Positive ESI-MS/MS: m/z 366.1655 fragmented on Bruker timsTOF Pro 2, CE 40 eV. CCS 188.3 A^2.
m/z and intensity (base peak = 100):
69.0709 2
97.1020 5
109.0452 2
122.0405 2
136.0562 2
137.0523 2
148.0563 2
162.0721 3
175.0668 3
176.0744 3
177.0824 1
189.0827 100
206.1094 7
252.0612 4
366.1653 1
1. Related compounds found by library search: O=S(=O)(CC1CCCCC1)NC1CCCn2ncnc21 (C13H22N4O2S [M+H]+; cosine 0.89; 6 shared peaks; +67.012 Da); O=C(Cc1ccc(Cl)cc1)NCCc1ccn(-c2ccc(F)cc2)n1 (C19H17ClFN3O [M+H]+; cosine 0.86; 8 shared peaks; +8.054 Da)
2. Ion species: [M+H]+
3. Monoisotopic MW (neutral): 365.1573
4. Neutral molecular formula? C18H24FN3O2S
5. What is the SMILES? O=S(=O)(CC1CCCCC1)NCCc1ccn(-c2ccc(F)cc2)n1
6. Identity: 1-cyclohexyl-N-{2-[1-(4-fluorophenyl)-1H-pyrazol-3-yl]ethyl}methanesulfonamide
